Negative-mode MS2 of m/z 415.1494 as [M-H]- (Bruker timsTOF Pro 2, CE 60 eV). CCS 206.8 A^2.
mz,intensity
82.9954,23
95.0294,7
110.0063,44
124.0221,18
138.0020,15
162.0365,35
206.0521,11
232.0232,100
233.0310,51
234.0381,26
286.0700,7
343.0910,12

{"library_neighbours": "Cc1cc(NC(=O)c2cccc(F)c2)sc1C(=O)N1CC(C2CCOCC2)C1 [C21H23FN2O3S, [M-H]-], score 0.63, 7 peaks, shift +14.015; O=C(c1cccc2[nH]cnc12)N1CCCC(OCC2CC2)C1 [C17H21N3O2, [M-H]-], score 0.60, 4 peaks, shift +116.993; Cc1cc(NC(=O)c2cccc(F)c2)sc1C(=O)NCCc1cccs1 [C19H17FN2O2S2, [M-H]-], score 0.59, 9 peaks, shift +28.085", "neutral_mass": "416.1570", "formula": "C22H25FN2O3S", "groups": "amide, benzene ring, thiophene, aryl fluoride", "smiles": "Cc1cc(NC(=O)c2cccc(F)c2)sc1C(=O)N(C)C1C2CCOC2C1(C)C"}
